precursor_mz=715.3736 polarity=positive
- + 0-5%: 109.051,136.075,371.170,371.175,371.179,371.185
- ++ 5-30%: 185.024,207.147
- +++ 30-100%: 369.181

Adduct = [2M+Na]+
Formula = C16H30N2O4S
Precursor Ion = C32H60N4NaO8S2+
Fragments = 369.181 C16H30N2NaO4S+; 207.147 C10H20N2NaO+; 185.024 C6H10NaO3S+
Smiles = CCC1CN(C(=O)CS(=O)(=O)CC(C)C)CC1N1CCOCC1
Instrument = Bruker timsTOF Pro 2
Collision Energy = 60 eV
Ccs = 274.3
